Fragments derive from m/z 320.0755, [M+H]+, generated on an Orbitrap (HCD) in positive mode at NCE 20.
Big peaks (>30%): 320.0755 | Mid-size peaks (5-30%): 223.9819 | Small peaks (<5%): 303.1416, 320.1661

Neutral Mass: 319.0684
Formula: C15H18BrN3
Precursor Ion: C15H19BrN3+
Fragments: 223.9819 C8H7BrN3+
Smiles: Brc1ccc2ncnc(NC3CCCCCC3)c2c1
Name: N-(6-bromo-4-quinazolinyl)-N-cycloheptylamine
